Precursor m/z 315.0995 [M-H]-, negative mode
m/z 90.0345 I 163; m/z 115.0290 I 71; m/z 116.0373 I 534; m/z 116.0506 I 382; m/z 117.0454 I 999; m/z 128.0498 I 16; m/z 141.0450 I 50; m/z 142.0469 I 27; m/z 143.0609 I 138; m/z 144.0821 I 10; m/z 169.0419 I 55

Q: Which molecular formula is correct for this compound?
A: C17H12N6O
Q: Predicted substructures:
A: amide, benzene ring, pyridine
Q: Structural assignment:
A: O=C(Nc1cnc2ccccc2c1)c1cccc(-n2cnnn2)c1
Q: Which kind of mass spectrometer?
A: Bruker timsTOF Pro 2
Q: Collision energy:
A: 60 eV
Q: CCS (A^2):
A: 247.1
